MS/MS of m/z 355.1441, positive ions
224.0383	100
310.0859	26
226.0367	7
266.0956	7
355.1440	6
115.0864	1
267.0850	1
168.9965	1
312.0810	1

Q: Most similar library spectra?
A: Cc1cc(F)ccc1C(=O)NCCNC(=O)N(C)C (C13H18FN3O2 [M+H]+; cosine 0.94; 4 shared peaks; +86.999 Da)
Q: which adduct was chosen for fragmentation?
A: [M+H]+
Q: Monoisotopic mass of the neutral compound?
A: 354.1362
Q: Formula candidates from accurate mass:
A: C15H19F5N2O2 (+0.4 ppm), C15H22N4O4S (+1.8 ppm), C10H20F2N8O2S (-8.4 ppm); 76 CHNOPSFCl formulas within 10 ppm
Q: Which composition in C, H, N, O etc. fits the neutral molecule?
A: C15H22N4O4S
Q: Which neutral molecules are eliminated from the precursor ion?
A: C2H7N (dimethylamine or ethylamine) to 310.0859
Q: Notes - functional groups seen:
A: amide, sulfonamide, urea, benzene ring
Q: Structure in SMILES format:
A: c1(S(=O)(=O)NCC=C)cccc(C(=O)NCCNC(=O)N(C)C)c1
Q: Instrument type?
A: Bruker timsTOF Pro 2
Q: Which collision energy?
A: 20 eV
Q: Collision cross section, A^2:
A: 192.7
